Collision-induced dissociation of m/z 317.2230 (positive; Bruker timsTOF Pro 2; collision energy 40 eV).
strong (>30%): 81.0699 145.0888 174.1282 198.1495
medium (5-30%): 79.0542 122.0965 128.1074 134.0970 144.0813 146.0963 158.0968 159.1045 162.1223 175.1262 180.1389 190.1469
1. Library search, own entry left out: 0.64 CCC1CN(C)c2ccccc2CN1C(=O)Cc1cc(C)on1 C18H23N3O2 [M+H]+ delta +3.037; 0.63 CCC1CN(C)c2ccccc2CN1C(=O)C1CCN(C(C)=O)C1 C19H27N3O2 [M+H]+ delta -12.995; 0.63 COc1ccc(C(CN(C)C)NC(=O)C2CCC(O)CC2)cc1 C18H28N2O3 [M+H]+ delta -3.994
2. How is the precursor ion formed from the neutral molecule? [M+H]+
3. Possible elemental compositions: C19H28N2O2 (+2.0 ppm), C17H33O3P (-3.2 ppm), C18H33ClO2 (-3.7 ppm), C16H32N2O2S (-8.6 ppm); 12 CHNOPSFCl formulas within 10 ppm
4. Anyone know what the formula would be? C19H28N2O2
5. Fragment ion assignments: 198.1495 C11H20NO2+, 190.1469 C12H18N2+, 180.1389 C11H18NO+, 174.1282 C12H16N+, 159.1045 C11H13N+, 146.0963 C10H12N+, 145.0888 C10H11N+, 81.0699 C6H9+
6. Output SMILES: CCC1CN(C)c2ccccc2CN1C(=O)C1CCC(O)CC1
